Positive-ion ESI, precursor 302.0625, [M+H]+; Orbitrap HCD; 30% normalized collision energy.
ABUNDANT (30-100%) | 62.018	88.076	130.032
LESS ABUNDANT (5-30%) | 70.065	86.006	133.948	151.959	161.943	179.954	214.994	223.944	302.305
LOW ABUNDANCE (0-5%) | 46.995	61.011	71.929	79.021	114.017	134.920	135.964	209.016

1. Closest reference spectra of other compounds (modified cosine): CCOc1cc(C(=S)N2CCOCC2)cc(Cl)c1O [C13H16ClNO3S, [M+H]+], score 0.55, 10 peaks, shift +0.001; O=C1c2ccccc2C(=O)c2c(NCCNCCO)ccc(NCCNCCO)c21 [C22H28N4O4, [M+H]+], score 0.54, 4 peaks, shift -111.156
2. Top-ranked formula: C11H15N3O3S2
3. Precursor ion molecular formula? C11H16N3O3S2+
4. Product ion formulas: 214.994 C7H7N2O2S2+, 130.032 C5H8NOS+, 88.076 C4H10NO+, 86.006 C3H4NS+, 70.065 C4H8N+
5. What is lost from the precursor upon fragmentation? C4H9NO (morpholine) to 214.994
6. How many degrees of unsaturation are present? 6
7. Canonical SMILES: NS(=O)(=O)c1ccc(NC(=S)N2CCOCC2)cc1
